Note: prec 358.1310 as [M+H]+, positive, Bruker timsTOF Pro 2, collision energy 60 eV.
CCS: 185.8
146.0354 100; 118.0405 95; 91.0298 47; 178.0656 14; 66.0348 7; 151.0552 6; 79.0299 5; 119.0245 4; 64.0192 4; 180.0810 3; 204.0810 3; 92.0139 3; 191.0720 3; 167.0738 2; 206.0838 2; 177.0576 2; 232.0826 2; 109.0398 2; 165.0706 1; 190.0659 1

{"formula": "C20H15N5O2", "fragments": "178.0656 C13H8N+; 146.0354 C7H4N3O+; 118.0405 C6H4N3+", "rdbe": "16", "smiles": "n1ccc(C(=O)Nc2ccccc2-c2ccccc2)n2ncc(C(N)=O)c12"}
